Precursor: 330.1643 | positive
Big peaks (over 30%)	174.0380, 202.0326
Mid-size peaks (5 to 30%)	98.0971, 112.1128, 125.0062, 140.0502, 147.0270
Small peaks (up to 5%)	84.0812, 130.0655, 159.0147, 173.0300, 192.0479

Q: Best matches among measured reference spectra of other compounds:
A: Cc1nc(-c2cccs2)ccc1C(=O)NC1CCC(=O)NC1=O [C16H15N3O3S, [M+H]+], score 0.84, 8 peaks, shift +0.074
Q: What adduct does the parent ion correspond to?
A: [M+H]+
Q: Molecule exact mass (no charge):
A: 329.1562
Q: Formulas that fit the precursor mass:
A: C18H23N3OS (+2.6 ppm), C8H21F2N9OS (+3.8 ppm), C15H27N3OS2 (-7.7 ppm); 40 CHNOPSFCl formulas within 10 ppm
Q: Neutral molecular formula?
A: C18H23N3OS
Q: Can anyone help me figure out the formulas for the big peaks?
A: 202.0326 C11H8NOS+, 174.0380 C10H8NS+, 112.1128 C7H14N+, 98.0971 C6H12N+
Q: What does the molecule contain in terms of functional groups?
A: amide, tertiary amine, pyridine, piperidine, thiophene
Q: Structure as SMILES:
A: CCN1CCC(NC(=O)c2ccc(-c3ccsc3)nc2C)CC1
Q: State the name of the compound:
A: N-(1-ethylpiperidin-4-yl)-2-methyl-6-(thiophen-3-yl)pyridine-3-carboxamide
Q: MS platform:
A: Bruker timsTOF Pro 2
Q: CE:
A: 40 eV
Q: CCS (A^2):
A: 184.7
